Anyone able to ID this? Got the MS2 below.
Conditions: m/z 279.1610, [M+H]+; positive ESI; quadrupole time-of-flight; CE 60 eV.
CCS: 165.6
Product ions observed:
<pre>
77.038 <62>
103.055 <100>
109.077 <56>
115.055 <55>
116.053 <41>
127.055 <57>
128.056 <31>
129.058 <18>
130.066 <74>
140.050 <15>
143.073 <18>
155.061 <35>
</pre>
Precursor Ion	C17H19N4+
Diagnostic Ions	77.038 = phenyl
Formula	C17H18N4
Groups	aniline nitrogen; benzene ring; pyridine; pyrazole
Smiles	Cc1ccncc1NCc1cn(C)nc1-c1ccccc1
